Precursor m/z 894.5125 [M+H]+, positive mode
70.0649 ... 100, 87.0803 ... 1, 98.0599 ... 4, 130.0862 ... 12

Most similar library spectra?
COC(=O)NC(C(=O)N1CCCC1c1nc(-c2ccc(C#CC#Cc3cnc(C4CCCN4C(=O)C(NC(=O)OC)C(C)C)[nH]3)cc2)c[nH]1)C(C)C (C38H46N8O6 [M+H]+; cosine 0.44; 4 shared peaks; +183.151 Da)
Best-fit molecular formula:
C50H67N7O8
Structural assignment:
COC(=O)NC(C(=O)N1CCCC1C(=O)Nc1ccc(C2CCC(c3ccc(NC(=O)C4CCCN4C(=O)C(NC(=O)OC)C(C)C)cc3)N2c2ccc(C(C)(C)C)cc2)cc1)C(C)C
Putative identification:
Ombitasvir
Which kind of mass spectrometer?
Orbitrap ID-X
CE:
NCE 60
